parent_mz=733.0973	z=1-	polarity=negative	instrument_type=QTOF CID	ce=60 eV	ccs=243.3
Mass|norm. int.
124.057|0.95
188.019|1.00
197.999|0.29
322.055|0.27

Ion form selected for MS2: [2M-H]-
What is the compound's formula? C16H14FNO6S
Fragment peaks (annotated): 322.055 C15H13FNO4S-; 188.019 C7H7FNO2S-; 124.057 C7H7FN-
In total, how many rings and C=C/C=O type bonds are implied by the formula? 10
Molecular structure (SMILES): CN(c1ccc(F)cc1)S(=O)(=O)c1cc2c(c(C(=O)O)c1)OCCO2
